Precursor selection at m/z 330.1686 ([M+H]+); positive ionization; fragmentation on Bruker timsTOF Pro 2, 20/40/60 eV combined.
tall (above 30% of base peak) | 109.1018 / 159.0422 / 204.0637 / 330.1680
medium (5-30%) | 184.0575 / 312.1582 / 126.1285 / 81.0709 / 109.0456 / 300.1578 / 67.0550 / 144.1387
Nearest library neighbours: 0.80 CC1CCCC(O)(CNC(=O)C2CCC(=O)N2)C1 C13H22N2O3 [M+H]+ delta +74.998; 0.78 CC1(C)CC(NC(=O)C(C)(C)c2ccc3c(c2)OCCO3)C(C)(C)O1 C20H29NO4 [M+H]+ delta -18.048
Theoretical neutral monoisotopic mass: 329.1603
What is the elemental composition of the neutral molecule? C17H22F3NO2
Looking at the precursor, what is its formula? C17H23F3NO2+
Which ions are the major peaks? 204.0637 C9H9F3NO+; 159.0422 C8H6F3+; 109.1018 C8H13+
Double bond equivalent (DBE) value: 6
Functional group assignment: amide, benzene ring, trifluoromethyl
What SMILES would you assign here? C(C(=O)NCCC1CCOC(C)C1)c1cccc(C(F)(F)F)c1
